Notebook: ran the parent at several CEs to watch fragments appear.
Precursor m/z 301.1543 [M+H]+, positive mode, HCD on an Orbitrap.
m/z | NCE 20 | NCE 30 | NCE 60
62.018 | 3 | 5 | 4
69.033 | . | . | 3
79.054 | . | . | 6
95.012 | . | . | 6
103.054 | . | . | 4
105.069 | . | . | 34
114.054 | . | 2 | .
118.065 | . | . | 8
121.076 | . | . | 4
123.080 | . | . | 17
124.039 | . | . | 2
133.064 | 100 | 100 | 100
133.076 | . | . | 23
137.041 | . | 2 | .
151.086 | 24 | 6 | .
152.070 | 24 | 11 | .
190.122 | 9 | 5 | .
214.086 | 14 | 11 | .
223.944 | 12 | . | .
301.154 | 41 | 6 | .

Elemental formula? C17H20N2O3. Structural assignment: Cc1ccc(C(=O)NCCCNC(=O)c2ccco2)cc1C.
